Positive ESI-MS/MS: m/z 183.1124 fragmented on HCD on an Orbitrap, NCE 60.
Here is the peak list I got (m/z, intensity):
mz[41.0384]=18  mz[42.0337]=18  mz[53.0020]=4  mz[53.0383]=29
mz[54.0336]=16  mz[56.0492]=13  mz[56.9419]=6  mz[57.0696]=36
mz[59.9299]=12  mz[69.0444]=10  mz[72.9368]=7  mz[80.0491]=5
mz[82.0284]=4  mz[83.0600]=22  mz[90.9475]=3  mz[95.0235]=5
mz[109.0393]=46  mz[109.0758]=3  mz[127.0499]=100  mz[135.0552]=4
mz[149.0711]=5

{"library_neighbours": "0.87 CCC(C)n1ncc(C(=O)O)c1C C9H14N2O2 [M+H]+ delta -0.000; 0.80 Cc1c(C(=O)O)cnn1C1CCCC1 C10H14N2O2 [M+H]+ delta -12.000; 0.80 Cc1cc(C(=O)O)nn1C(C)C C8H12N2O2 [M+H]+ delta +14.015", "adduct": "[M+H]+", "formula": "C9H14N2O2", "fragments": "149.0711 C8H9N2O+; 127.0499 C5H7N2O2+; 109.0393 C5H5N2O+; 95.0235 C4H3N2O+; 83.0600 C4H7N2+; 69.0444 C3H5N2+; 57.0696 C4H9+; 41.0384 C3H5+", "smiles": "CCC(C)n1nc(C(=O)O)cc1C"}
